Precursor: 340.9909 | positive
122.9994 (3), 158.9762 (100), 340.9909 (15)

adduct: [M+H]+
candidate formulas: C14H10Cl2N2O2S (-1.1 ppm), C9H10Cl2F4N2OS (+2.7 ppm), C7H10Cl2N8S2 (-3.1 ppm), C12H8N2O6S2 (+3.7 ppm); 62 CHNOPSFCl formulas within 5 ppm
formula: C14H10Cl2N2O2S
fragments: 158.9762 C7H5Cl2+; 122.9994 C7H4Cl+
smiles: Cc1nn(Cc2ccc(Cl)cc2Cl)c2sc(C(=O)O)cc12
instrument: Orbitrap ID-X
collision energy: stepped or merged NCE 20/30/60
